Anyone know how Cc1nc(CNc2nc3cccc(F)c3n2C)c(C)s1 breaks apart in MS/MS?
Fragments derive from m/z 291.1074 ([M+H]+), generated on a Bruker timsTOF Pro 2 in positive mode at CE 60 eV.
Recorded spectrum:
mz         abundance  Annotation
================================
85.0116    100
151.0548   33
166.0781   11         C8H9FN3+
126.0380   7          C6H8NS+
98.0413    3
Collision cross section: 163.6
